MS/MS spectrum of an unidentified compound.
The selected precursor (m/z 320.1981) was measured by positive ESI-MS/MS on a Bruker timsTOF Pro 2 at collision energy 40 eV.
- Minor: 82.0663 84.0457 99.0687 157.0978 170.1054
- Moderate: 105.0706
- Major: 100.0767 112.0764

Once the [M+H]+ adduct is accounted for, M = 320.1981 - 1.0073 = 319.1908 Da.
18 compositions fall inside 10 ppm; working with C17H25N3O3 (+3.9 ppm; RDBE 7).
Subformula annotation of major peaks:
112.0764 C6H10NO+, loss of C11H16N2O2
105.0706 C8H9+, loss of C9H17N3O3
100.0767 C5H10NO+, loss of C12H16N2O2; methylene-morpholinium
99.0687 C5H9NO+, loss of C12H17N2O2
Cleavage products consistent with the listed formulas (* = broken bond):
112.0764 *CN1CCOC(C)C1*
105.0706 *Cc1ccccc1C
100.0767 *C1C(C)OCCN1*
99.0687 *C1C(C)OCCN1*
Candidate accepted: Cc1ccccc1CN(C)C(=O)CN1CCOC(C)C1C(N)=O, C17H25N3O3.
